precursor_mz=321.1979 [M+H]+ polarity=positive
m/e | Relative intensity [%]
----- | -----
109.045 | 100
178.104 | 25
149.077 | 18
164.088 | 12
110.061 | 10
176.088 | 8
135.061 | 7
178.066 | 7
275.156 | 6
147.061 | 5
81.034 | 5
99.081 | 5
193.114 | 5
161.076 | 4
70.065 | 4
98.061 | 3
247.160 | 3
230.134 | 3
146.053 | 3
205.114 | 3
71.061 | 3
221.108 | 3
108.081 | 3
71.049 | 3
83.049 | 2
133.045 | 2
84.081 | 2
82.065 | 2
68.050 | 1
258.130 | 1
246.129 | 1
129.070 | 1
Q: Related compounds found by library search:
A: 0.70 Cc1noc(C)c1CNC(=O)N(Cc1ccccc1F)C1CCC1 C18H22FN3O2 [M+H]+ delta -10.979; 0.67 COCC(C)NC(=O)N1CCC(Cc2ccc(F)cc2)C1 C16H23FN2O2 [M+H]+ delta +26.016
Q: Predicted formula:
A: C18H25FN2O2
Q: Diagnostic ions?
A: 109.045 = fluorobenzyl
Q: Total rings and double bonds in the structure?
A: 7
Q: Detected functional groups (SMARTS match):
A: amide; primary amine; benzene ring; piperidine; aryl fluoride
Q: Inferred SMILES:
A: CCOC(C(=O)N1CCC(c2ccc(F)cc2)C(N)C1)C1CC1
Q: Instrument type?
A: Bruker timsTOF Pro 2
Q: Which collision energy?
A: 40 eV
Q: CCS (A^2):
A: 178.3
